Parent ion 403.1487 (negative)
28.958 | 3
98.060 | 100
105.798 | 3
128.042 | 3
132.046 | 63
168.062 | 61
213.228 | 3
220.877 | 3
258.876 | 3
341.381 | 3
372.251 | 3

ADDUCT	[M+HCOO]-
NEUTRAL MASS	358.1504
CANDIDATE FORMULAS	C17H21F3N2O3 (+0.2 ppm), C15H32ClO3PS (+1.9 ppm), C11H26N4O7S (-4.8 ppm), C17H24F2N2O2S (-6.0 ppm), C16H23FN2O6 (-9.8 ppm); 74 CHNOPSFCl formulas within 10 ppm
FORMULA	C17H21F3N2O3
FRAGMENTS	132.046 C8H6NO-; 98.060 C5H8NO-
SMILES	Cc1cccc2c1OCCC2NC(=O)N1CCOC(C(F)(F)F)C1C
INSTRUMENT	Bruker timsTOF Pro 2
COLLISION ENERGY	20/40/60 eV combined
CCS	280.5
